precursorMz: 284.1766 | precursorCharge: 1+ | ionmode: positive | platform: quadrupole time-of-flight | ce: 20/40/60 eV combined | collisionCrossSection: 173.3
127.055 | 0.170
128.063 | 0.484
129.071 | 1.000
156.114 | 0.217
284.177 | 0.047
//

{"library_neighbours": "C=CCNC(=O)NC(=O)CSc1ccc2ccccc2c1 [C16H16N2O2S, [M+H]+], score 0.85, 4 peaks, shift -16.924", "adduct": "[M+H]+", "neutral_mass": "283.1685", "formula": "C17H21N3O", "groups": "tertiary amine, benzene ring, pyrrolidine", "smiles": "CC(C)(C)c1nc(CN2C3CCC2c2ccccc23)no1"}
